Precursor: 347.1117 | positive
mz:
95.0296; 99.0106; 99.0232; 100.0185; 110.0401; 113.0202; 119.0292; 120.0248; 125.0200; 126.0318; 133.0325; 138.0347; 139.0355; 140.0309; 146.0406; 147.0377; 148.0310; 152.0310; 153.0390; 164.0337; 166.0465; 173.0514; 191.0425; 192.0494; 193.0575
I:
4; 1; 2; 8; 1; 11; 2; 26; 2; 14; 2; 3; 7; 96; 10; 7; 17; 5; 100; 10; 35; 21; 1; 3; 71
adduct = [M+H]+
formula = C17H13F3N4O
fragments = 193.0575 C10H7F2N2+; 173.0514 C10H6FN2+; 120.0248 C7H3FN+
rdbe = 12
groups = amide, aniline nitrogen, benzene ring, pyrazole, aryl fluoride
smiles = NC(=O)c1ccc(NCc2ccn(-c3c(F)cccc3F)n2)cc1F
instrument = Bruker timsTOF Pro 2
collision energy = 60 eV
ccs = 182.9
